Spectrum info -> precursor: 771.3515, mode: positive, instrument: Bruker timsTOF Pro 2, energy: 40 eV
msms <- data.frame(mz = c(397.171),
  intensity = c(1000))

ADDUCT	[2M+Na]+
NEUTRAL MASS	374.1817
FORMULA	C18H25F3N2O3
PRECURSOR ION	C36H50F6N4NaO6+
